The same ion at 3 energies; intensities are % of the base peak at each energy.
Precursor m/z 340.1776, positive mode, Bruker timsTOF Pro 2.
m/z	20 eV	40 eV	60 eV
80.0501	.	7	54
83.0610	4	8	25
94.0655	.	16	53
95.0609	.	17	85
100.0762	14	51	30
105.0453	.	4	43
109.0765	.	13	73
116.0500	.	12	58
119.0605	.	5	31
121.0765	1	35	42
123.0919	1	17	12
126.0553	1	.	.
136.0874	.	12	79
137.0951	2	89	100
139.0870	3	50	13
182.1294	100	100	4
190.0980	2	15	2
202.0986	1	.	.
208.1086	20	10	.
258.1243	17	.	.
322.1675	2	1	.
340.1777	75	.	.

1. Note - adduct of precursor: [M+H]+
2. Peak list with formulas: 258.1243 C14H16N3O2+; 208.1086 C10H14N3O2+; 190.0980 C10H12N3O+; 182.1294 C9H16N3O+; 139.0870 C7H11N2O+; 136.0874 C7H10N3+; 123.0919 C7H11N2+; 121.0765 C7H9N2+
3. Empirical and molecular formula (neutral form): C18H21N5O2
4. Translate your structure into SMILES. C(=O)(NCc1cccc(C#N)c1)N1CCOC(C)(c2cnn(C)c2)C1
